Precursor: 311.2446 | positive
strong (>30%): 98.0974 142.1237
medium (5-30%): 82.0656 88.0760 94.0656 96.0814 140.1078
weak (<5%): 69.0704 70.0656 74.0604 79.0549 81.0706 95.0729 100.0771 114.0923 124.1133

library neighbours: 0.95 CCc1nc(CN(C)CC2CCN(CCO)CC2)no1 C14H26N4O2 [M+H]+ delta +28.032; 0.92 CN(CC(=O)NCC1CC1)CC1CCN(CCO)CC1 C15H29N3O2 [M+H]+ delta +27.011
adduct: [M+H]+
formula: C16H30N4O2
fragments: 142.1237 C8H16NO+, 140.1078 C8H14NO+, 98.0974 C6H12N+
smiles: C(O)CN1CCC(CN(C)Cc2noc(C(C)(C)C)n2)CC1
instrument: Bruker timsTOF Pro 2
collision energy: 60 eV
ccs: 173.8
